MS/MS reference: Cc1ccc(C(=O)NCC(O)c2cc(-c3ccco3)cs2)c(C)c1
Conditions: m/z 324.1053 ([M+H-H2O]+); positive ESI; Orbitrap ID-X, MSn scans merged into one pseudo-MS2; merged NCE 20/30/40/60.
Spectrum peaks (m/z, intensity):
+ ≤ 5 %: m/z 65.039; 174.091 [C11H12NO+]
++ 5–30 %: m/z 51.023 [C4H3+]; 53.039; 77.038 [C6H5+]; 95.049; 103.054 [C8H7+]; 123.080; 324.105 [C19H18NO2S+]
+++ > 30 %: m/z 79.054; 105.070 [C8H9+]; 133.064 [C9H9O+]
